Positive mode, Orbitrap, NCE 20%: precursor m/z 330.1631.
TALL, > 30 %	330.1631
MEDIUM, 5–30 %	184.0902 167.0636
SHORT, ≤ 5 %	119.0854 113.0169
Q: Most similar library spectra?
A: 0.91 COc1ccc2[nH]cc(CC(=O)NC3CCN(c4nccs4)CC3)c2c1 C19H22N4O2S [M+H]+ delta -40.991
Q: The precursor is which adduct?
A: [M+H]+
Q: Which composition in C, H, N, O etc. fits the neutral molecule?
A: C18H23N3OS
Q: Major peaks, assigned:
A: 184.0902 C8H14N3S+, 167.0636 C8H11N2S+
Q: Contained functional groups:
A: amide; benzene ring; piperidine; thiazole
Q: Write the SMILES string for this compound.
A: Cc1ccccc1CCC(=O)NC1CCN(c2nccs2)CC1
